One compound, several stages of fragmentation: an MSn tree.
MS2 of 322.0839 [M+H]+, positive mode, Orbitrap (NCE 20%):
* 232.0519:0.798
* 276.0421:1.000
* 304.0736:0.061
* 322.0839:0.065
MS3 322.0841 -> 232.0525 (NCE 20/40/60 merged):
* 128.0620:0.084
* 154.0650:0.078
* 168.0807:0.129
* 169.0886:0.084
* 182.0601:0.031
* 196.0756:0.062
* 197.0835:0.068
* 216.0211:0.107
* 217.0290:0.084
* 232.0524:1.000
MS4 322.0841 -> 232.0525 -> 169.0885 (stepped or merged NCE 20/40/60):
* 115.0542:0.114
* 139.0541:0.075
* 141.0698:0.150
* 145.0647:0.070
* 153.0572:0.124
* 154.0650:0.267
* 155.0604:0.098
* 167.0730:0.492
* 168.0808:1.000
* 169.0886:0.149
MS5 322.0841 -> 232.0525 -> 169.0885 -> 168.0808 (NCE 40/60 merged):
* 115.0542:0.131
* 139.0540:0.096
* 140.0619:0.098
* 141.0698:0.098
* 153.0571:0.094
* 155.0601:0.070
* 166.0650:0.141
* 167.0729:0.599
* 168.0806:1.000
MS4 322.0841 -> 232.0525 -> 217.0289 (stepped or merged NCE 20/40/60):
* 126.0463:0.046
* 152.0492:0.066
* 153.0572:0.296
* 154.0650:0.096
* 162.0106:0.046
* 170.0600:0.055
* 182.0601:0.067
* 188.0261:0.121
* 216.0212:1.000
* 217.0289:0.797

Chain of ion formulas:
C16H17ClNO4+ -(C3H6O3)-> C13H11ClNO+ -(CClO)-> C12H11N+ -(H)-> C12H10N+
C16H17ClNO4+ -(C3H6O3)-> C13H11ClNO+ -(CH3)-> C12H8ClNO+
Question: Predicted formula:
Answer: C16H16ClNO4
Question: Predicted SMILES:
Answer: CCOC(=O)c1cc(-c2cc(Cl)ccc2C(=O)O)n(C)c1C
Question: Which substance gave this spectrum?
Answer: 4-Chloro-2-(4-(ethoxycarbonyl)-1,5-dimethyl-1H-pyrrol-2-yl)benzoic acid
